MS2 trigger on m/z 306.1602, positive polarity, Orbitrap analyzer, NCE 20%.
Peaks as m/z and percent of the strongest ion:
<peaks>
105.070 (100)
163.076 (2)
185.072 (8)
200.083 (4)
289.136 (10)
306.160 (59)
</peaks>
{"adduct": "[M+H]+", "neutral_mass": "305.1528", "formula": "C19H19N3O", "smiles": "Cc1ccc(C)c(C(=O)NCc2ccc(-n3ccnc3)cc2)c1", "name": "N-{[4-(1H-IMIDAZOL-1-YL)PHENYL]METHYL}-2,5-DIMETHYLBENZAMIDE"}
